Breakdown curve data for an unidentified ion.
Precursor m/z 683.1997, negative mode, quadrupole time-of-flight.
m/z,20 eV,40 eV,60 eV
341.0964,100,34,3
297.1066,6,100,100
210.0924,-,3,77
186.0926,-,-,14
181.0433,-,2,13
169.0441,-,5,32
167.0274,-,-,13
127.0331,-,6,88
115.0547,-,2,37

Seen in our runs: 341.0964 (C18H17N2O3S-) tops the low-energy scan, 297.1066 (C17H17N2OS-) tops the high-energy scan.
- How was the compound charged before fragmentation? [2M-H]-
- Peak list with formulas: 341.0964 C18H17N2O3S-, 297.1066 C17H17N2OS-, 186.0926 C12H12NO-, 181.0433 C8H9N2OS-, 169.0441 C7H9N2OS-, 167.0274 C7H7N2OS-, 127.0331 C5H7N2S-, 115.0547 C9H7-
- What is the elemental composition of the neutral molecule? C18H18N2O3S
- Best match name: 2-[2-({2',3'-dihydrospiro[cyclopropane-1,1'-inden]-3-yl}formamido)ethyl]-1,3-thiazole-4-carboxylic acid
- Candidate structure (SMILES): O=C(O)c1csc(CCNC(=O)C2CC23CCc2ccccc23)n1
